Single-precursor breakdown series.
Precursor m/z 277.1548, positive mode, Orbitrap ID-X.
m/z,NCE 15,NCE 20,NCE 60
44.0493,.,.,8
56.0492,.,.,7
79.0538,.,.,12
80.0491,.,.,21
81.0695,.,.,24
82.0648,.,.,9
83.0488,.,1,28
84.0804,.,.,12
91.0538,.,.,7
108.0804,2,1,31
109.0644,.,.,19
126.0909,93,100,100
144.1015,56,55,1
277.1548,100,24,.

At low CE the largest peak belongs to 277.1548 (C15H21N2O3+); by high CE, 126.0909 (C7H12NO+) is largest.
Q: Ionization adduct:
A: [M+H]+
Q: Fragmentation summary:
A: 144.1015 C7H14NO2+; 126.0909 C7H12NO+; 109.0644 C7H9O+; 108.0804 C7H10N+; 84.0804 C5H10N+; 83.0488 C5H7O+; 81.0695 C6H9+; 80.0491 C5H6N+
Q: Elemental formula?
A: C15H20N2O3
Q: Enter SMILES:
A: Cc1cccc(NC(=O)N2CCCC(CC(=O)O)C2)c1
